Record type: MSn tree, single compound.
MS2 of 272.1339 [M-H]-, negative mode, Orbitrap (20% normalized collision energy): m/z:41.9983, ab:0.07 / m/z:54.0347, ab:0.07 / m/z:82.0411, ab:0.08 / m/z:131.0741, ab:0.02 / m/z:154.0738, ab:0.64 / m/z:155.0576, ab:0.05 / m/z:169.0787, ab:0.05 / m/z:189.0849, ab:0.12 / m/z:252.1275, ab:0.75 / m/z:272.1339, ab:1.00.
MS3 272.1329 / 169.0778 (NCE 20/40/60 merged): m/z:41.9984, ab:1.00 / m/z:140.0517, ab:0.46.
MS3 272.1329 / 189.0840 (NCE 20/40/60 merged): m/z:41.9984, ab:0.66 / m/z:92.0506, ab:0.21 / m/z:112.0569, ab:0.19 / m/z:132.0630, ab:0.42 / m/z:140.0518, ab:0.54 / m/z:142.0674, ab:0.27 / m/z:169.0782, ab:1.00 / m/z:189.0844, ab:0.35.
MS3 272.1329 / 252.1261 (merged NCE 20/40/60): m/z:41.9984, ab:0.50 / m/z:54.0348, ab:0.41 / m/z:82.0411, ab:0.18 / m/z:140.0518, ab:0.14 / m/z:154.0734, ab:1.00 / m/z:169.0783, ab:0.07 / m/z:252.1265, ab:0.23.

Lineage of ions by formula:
C11H16F2N5O-, minus C3H6FN3 gives C8H10FN2O-
C11H16F2N5O-, minus C3H5N3 gives C8H11F2N2O-
C11H16F2N5O-, minus FH gives C11H15FN5O-
{"formula": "C11H17F2N5O", "smiles": "Cn1nncc1CNC(=O)NC1CCC(F)(F)CC1"}
